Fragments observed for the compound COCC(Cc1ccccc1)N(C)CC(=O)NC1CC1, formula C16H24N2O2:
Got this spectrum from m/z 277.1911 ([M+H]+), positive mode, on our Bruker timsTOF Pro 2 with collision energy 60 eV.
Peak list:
91.0549 999
117.0706 128
115.0548 105
